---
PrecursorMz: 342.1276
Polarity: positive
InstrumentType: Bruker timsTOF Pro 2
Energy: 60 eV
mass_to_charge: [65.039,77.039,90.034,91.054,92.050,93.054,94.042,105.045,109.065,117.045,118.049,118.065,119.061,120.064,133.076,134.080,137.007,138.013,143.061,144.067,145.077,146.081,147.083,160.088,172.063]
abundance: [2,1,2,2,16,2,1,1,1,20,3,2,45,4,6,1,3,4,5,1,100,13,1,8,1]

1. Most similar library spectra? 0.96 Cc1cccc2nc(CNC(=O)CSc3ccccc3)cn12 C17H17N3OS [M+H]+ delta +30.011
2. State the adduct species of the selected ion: [M+H]+
3. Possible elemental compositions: C18H19N3O2S (+1.5 ppm), C13H14F3N7O (-2.5 ppm), C15H23ClF3NS (+3.3 ppm), C13H20ClN7S (+4.0 ppm), C11H16FN9OS (+6.1 ppm); 65 CHNOPSFCl formulas within 10 ppm
4. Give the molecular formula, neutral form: C18H19N3O2S
5. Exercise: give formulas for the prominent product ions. 145.077 C9H9N2+; 119.061 C7H7N2+; 117.045 C7H5N2+
6. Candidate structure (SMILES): c1(SCC(=O)NCc2cn3c(C)cccc3n2)cccc(OC)c1
